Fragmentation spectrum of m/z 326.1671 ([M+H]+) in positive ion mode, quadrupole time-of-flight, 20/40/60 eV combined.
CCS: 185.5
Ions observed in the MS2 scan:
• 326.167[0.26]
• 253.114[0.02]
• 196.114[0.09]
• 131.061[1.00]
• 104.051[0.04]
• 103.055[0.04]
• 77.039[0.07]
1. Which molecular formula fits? C19H20FN3O
2. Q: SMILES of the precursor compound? Cc1cc(C2CN(Cc3ccc4cn[nH]c4c3)CCO2)ccc1F
